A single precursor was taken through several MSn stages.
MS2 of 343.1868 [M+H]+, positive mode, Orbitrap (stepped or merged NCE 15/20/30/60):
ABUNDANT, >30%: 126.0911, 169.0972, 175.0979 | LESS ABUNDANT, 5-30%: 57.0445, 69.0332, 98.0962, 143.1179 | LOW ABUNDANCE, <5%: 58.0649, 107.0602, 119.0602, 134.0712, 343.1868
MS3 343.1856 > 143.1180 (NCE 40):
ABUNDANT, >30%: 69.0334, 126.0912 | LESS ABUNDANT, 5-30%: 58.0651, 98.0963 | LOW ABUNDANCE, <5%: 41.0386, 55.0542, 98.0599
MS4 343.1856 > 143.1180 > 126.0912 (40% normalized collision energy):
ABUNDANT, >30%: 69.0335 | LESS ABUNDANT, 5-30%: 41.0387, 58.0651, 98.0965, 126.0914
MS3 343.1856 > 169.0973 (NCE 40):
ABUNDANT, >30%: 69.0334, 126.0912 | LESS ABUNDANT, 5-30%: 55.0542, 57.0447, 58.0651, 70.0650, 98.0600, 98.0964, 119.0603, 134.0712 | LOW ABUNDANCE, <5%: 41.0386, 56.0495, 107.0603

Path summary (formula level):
C17H23N6O2+ -(C10H8N4O)-> C7H15N2O+ -(H3N)-> C7H12NO+
C17H23N6O2+ -(C9H10N4)-> C8H13N2O2+
Formula: C17H22N6O2
Smiles: Cc1nc(-c2cccc(NC(=O)NC(C)CN3CCCC3=O)c2)n[nH]1
